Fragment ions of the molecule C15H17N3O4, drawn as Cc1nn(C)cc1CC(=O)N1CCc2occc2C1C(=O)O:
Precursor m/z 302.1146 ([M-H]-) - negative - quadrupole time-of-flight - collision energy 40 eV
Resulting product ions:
- 135.0559:100 [C7H7N2O-]
- 122.0617:35 [C7H8NO-]
- 166.0514:31 [C8H8NO3-]
- 122.0589:19
- 93.0336:17 [C6H5O-]
- 121.0536:14 [C7H7NO-]
- 164.0843:13 [C8H10N3O-]
- 258.1208:12
- 120.0326:12 [C6H4N2O-]
- 92.0502:11 [C6H6N-]
- 120.0460:10 [C7H6NO-]
- 121.0315:7 [C7H5O2-]
- 105.0338:7 [C7H5O-]
- 149.0490:7 [C8H7NO2-]
- 107.0385:6 [C6H5NO-]
- 104.0510:6 [C7H6N-]
